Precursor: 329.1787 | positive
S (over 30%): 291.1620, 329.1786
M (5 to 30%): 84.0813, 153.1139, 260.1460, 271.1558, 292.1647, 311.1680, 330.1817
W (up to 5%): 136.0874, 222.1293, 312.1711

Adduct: [M+H]+
Formula: C15H22F2N4O2
Fragments: 311.1680 C15H21F2N4O+, 291.1620 C15H20FN4O+, 271.1558 C15H19N4O+, 260.1460 C13H20F2NO2+, 222.1293 C13H17FNO+, 153.1139 C7H13N4+, 84.0813 C5H10N+
Neutral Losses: H2O (water) to 311.1680
Smiles: O=C(N1CCCCC1c1nc[nH]n1)C(F)(F)C1(O)CCCCC1
Instrument: Bruker timsTOF Pro 2
Collision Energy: 20 eV
Ccs: 172.2
